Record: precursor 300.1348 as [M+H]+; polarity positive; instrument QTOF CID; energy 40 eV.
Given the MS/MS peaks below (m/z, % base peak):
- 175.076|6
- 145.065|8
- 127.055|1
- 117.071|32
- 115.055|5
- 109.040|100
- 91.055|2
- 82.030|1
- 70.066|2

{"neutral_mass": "299.1270", "precursor_ion": "C16H18N3O3+", "fragments": "175.076 C11H11O2+, 145.065 C10H9O+, 117.071 C9H9+, 115.055 C9H7+, 109.040 C5H5N2O+", "formula": "C16H17N3O3", "rdbe": "10", "smiles": "Cc1[nH]ncc1C(=O)N1CCCC1c1ccc2c(c1)OCO2", "name": "4-[2-(1,3-dioxaindan-5-yl)pyrrolidine-1-carbonyl]-5-methyl-1H-pyrazole"}
